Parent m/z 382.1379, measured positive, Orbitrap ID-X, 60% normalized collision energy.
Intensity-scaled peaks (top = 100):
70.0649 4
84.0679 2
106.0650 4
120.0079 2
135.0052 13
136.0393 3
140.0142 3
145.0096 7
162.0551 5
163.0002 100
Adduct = [M+H]+
Neutral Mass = 381.1300
Precursor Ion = C18H19F3N3O3+
Fragments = 163.0002 C6H2F3O2+, 162.0551 C9H8NO2+, 145.0096 C6H3F2O2+, 136.0393 C7H6NO2+, 135.0052 C5H2F3O+, 106.0650 C7H8N+, 70.0649 C4H8N+
Formula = C18H18F3N3O3
Rdbe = 10
Groups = amide, urea, benzene ring, piperazine, furan, trifluoromethyl
Smiles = c1(C(=O)N2CCN(C(=O)Nc3ccc(C)cc3)CC2)ccoc1C(F)(F)F
